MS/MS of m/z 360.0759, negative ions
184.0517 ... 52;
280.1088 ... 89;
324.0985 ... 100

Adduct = [M+Cl]-
Neutral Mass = 325.1063
Formula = C17H15N3O4
Smiles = Cc1ccc(CC(=O)Nc2cccc(-n3ccc(C(=O)O)n3)c2)o1
Instrument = Orbitrap ID-X, MSn scans merged into one pseudo-MS2
Collision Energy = stepped or merged NCE 15/20/40/60
